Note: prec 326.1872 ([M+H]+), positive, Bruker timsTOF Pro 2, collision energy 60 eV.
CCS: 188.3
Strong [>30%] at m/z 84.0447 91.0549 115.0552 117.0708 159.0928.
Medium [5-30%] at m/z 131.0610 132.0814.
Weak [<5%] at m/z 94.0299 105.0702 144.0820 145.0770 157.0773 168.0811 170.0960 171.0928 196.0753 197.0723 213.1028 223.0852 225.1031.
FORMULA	C19H23N3O2
RDBE	10
SMILES	CC(C)(C)N1CC(c2nc(-c3ccc4c(c3)CCC4)no2)CC1=O
